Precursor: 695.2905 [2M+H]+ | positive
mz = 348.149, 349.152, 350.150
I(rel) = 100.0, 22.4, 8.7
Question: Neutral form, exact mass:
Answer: 347.1416
Question: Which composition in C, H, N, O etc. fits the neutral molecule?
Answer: C16H21N5O2S
Question: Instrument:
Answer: Bruker timsTOF Pro 2
Question: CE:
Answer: 20 eV
Question: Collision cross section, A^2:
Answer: 253.5
